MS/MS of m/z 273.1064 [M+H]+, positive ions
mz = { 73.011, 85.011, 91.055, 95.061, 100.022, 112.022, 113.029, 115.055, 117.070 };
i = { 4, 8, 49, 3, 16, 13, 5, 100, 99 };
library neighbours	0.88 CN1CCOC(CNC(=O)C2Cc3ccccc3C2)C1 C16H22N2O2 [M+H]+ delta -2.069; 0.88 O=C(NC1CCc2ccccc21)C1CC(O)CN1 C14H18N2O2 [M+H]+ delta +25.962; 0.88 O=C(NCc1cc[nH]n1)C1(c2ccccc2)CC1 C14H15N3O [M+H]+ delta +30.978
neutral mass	272.0983
formula	C15H16N2OS
fragments	117.070 C9H9+, 115.055 C9H7+, 91.055 C7H7+
smiles	Cc1ncsc1CNC(=O)C1CCc2ccccc21
instrument	Bruker timsTOF Pro 2
collision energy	60 eV
